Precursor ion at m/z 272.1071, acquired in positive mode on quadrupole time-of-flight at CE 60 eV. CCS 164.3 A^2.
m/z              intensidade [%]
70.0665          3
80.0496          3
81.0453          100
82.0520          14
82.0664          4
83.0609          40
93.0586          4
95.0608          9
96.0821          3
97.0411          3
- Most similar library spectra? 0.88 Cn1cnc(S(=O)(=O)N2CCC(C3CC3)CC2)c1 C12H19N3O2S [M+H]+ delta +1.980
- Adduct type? [M+H]+
- Exact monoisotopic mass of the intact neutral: 271.0991
- Candidate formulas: C11H17N3O3S (+2.8 ppm), C10H19ClFNO4 (+4.3 ppm), C14H13F4N (+5.2 ppm), C8H15F2N3O5 (+6.8 ppm); 27 CHNOPSFCl formulas within 10 ppm
- Neutral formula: C11H17N3O3S
- Rings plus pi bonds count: 5
- Structural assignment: Cn1nccc1S(=O)(=O)N1CCOC(C2CC2)C1
